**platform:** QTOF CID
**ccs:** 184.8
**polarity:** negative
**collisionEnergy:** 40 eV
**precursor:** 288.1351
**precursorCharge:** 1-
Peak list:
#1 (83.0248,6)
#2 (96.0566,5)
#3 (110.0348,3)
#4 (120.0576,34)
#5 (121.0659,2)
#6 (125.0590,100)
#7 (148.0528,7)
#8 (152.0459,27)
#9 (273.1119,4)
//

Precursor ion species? [M-H]-. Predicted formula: C15H19N3O3. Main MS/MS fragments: 273.1119 C14H15N3O3-, 152.0459 C6H6N3O2-, 148.0528 C7H6N3O-, 120.0576 C6H6N3-, 96.0566 C4H6N3-. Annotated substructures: amide; phenol; methoxy; benzene ring; pyrazole. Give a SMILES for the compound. CCc1ccc(C(=O)Nc2c(C)nn(C)c2OC)c(O)c1.
